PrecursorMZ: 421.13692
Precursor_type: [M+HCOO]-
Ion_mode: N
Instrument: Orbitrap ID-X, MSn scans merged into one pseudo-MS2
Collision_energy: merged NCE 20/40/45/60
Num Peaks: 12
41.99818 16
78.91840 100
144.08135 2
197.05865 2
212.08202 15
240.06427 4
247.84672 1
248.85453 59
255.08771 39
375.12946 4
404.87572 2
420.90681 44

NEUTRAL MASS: 376.1383
FORMULA: C17H20N4O6
NEUTRAL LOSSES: CH2O2 (formic acid from the adduct) to 375.12946
CLASS: Alloxazines and isoalloxazines
NP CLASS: Alkaloids > Pseudoalkaloids > pteridine alkaloids
NAME: riboflavin
SMILES: Cc1cc2nc3c(=O)[nH]c(=O)nc-3n(CC(O)C(O)C(O)CO)c2cc1C
REPORTED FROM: Eremothecium gossypii, Homo sapiens, Formica polyctena, among others
